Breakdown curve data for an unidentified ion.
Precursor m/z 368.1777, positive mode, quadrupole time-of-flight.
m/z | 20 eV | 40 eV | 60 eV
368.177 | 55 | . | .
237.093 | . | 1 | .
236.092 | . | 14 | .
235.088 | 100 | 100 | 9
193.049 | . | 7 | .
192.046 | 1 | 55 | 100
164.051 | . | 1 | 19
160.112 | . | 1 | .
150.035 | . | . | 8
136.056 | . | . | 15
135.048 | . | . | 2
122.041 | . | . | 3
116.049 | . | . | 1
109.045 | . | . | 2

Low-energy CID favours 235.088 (C12H12FN2O2+), whereas high-energy CID favours 192.046 (C10H7FNO2+).
{"adduct": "[M+H]+", "fragments": "235.088 C12H12FN2O2+; 192.046 C10H7FNO2+; 164.051 C9H7FNO+; 136.056 C8H7FN+", "formula": "C21H22FN3O2", "smiles": "CC1Cc2ccccc2N1CCNC(=O)c1cc2c(cc1F)NC(=O)CC2"}
